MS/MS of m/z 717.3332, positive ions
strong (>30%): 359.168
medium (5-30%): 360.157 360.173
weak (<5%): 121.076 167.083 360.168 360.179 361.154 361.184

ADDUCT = [2M+H]+
FORMULA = C16H21F3N4O2
SMILES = CC(=O)NC1CCC(C(F)(F)F)N(C(=O)c2cc(N(C)C)ccn2)C1
NAME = N-{1-[4-(dimethylamino)pyridine-2-carbonyl]-6-(trifluoromethyl)piperidin-3-yl}acetamide
INSTRUMENT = Bruker timsTOF Pro 2
COLLISION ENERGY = 20/40/60 eV combined
